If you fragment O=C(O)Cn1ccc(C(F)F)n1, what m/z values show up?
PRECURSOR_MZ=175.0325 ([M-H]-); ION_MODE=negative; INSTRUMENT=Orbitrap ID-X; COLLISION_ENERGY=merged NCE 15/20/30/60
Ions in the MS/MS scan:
111.036 100 C5H4FN2-
131.042 66 C5H5F2N2-
175.032 35 C6H5F2N2O2-
64.019 11 C4H2N-
44.998 10 CHO2-
117.027 8 C4H3F2N2-
